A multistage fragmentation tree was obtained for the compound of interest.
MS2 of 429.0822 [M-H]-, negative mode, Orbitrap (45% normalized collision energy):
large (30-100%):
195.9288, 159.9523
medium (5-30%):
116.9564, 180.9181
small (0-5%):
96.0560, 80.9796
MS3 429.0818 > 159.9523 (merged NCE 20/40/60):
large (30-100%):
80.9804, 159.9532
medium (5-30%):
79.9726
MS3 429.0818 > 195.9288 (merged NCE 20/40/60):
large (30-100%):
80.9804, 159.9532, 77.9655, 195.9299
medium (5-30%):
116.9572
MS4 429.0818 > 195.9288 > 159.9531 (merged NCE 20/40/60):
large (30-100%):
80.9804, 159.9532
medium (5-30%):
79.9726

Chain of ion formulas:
C17H22ClN4O3S2- -(C13H20ClN3O)-> C4H2NO2S2-
C17H22ClN4O3S2- -(C13H19N3O)-> C4H3ClNO2S2- -(ClH)-> C4H2NO2S2-
FORMULA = C17H23ClN4O3S2
SMILES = Cc1cc(NC(=O)C2CCN(S(=O)(=O)c3ccc(Cl)s3)CC2)n(C(C)C)n1
